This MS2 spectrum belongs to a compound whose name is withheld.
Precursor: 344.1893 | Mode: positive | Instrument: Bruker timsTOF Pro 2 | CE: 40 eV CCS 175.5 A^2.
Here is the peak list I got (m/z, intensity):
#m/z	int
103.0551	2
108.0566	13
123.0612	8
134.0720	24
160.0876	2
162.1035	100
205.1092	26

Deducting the [M+H]+ adduct from the precursor gives 344.1893 - 1.0073 = 343.1820 Da.
We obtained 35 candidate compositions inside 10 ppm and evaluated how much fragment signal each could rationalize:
C15H23F2N5O2 +0.1 ppm, 100%
C12H24F3N5O3 -3.2 ppm, 100%
C18H22FN5O +3.5 ppm, 100%
The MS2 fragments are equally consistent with C18H22FN5O and with C15H23F2N5O2; C18H22FN5O is the formula (+3.5 ppm, RDBE 10).
My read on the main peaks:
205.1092 C10H13N4O+, loss of C8H10FN
123.0612 C8H8F+, loss of C10H15N5O
Q: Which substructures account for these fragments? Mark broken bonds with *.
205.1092 *C(=O)NC1CCCN(c2ncccn2)C1
123.0612 *CCc1ccccc1F
These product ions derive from O=C(NCCc1ccccc1F)NC1CCCN(c2ncccn2)C1, molecular formula C18H22FN5O.
